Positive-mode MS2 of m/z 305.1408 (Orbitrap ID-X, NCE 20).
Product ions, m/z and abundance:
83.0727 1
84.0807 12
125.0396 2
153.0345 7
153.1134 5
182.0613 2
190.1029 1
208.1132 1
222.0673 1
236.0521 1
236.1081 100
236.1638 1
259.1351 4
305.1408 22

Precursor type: [M+H]+. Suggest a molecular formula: C15H17FN4O2. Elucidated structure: O=C(O)C(c1ccccc1F)N1CCCC(n2cncn2)C1.
